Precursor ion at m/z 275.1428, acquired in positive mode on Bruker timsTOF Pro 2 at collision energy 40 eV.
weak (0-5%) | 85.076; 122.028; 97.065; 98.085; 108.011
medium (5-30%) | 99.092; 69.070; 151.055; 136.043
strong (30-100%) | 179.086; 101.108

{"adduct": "[M+H]+", "formula": "C12H22N2O3S", "smiles": "CS(=O)(=O)N1CCCN(C(=O)C2CCCC2)CC1"}
